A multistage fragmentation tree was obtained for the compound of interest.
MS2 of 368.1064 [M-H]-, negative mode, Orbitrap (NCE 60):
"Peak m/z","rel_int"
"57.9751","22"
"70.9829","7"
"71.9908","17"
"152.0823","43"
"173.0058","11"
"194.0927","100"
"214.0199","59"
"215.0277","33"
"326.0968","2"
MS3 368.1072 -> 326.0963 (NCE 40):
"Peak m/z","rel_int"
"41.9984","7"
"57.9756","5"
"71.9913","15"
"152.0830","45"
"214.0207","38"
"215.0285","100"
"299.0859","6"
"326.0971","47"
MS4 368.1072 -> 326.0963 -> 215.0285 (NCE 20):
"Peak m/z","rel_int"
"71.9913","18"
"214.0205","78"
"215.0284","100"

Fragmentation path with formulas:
C19H18N3O3S- -(C2H2O)-> C17H16N3O2S- -(C6H9NO)-> C11H7N2OS-
Question: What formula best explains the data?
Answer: C19H19N3O3S
Question: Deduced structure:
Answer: c1(-c2csc(NC(=O)C3CCN(C(C)=O)CC3)n2)cc2ccccc2o1
